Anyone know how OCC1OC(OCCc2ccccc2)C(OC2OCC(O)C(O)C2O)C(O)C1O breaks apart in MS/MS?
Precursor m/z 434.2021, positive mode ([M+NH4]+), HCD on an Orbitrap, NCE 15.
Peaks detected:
73.0282 (169, C3H5O2+), 85.0283 (254, C4H5O2+), 97.0283 (195, C5H5O2+), 115.0389 (644, C5H7O3+), 127.0389 (269, C6H7O3+), 133.0495 (306, C5H9O4+), 145.0495 (810, C6H9O4+), 150.0761 (231), 163.0602 (671, C6H11O5+), 201.0912 (102, C13H13O2+), 219.1017 (107, C13H15O3+), 223.0603 (132), 241.0706 (188, C11H13O6+), 249.1124 (75, C14H17O4+), 255.1227 (144, C13H19O5+), 259.0812 (313, C11H15O7+), 285.1336 (999, C14H21O6+), 295.1027 (681, C11H19O9+), 302.1600 (130), 434.2023 (494)
